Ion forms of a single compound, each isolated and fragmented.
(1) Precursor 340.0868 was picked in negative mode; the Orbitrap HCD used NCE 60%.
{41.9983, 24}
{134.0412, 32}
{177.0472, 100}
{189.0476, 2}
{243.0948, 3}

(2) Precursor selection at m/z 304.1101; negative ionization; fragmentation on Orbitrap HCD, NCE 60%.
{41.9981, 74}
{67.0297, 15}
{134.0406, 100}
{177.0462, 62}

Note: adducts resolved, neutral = 305.1174 from 340.0868 as [M+Cl]-; 305.1174 from 304.1101 as [M-H]-.
FORMULA: C15H16FN3O3
FRAGMENTS: from the [M-H]- precursor, 134.0406 C8H5FN-; 67.0297 C3H3N2-; 41.9981 CNO-
SMILES: NC(=O)C1(O)CCN(C(=O)c2cc3c(F)cccc3[nH]2)CC1
